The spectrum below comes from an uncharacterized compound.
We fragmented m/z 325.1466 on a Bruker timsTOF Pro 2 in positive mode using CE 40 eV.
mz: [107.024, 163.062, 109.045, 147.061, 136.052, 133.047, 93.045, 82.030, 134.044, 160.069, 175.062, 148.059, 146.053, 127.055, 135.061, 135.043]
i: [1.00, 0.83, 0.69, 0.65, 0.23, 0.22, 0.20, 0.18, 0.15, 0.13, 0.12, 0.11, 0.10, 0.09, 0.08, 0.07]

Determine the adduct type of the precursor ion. [M+H]+. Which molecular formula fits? C18H17FN4O. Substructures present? benzene ring; pyrimidine; aryl fluoride. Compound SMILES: Cc1noc2ncnc(N3CC4(CCC4)C3c3ccc(F)cc3)c12.
